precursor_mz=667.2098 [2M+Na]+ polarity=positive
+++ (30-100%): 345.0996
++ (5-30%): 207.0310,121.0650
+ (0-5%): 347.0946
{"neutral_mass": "322.1100", "formula": "C14H18N4O3S", "rdbe": "8", "groups": "methoxy; sulfonamide; benzene ring", "smiles": "COc1cccc(CS(=O)(=O)NC2CCCn3ncnc32)c1", "instrument": "Bruker timsTOF Pro 2", "collision_energy": "stepped 20/40/60 eV", "ccs": "243.4"}
